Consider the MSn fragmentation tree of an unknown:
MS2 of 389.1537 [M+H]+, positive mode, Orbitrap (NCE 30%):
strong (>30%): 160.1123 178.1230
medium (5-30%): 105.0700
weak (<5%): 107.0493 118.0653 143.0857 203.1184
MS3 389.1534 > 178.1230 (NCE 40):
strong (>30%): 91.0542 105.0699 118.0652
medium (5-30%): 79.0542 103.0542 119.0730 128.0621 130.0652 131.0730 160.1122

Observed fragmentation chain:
C20H25N2O4S+ -(C9H9NO3S)-> C11H16NO+
What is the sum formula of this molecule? C20H24N2O4S
Top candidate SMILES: CC1CN(C(=O)NCc2ccc(S(C)(=O)=O)cc2)CC(c2ccccc2)O1
